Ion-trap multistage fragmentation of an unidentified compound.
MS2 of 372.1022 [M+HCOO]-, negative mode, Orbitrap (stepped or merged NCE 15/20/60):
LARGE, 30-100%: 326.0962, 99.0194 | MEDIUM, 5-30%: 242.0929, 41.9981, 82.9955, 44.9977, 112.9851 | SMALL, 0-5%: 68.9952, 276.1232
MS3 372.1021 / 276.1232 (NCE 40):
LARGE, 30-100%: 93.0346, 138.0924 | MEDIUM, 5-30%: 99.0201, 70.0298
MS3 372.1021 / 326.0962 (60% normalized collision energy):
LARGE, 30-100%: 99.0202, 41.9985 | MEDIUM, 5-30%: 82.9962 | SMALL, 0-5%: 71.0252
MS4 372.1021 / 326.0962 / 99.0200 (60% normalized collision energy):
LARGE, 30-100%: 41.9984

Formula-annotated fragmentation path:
C18H18N3O4S-, minus CH2O2 gives C17H16N3O2S-, minus C14H13NS gives C3H3N2O2-
Molecular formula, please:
C17H17N3O2S
Please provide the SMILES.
c1csc(C(=O)NCC(=O)NCCc2c[nH]c3ccccc23)c1
Title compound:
N-[2-(1H-indol-3-yl)ethyl]-2-[(thiophen-2-yl)formamido]acetamide
